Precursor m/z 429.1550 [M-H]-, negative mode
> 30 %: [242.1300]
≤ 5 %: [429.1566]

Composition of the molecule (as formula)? C22H21F3N4O2. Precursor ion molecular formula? C22H20F3N4O2-. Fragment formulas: 242.1300 C14H16N3O-. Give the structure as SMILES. Cc1cccc(C2=NC3(CCN(C(=O)Nc4ccccc4C(F)(F)F)CC3)NC2=O)c1. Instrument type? Orbitrap ID-X. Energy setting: NCE 20%.
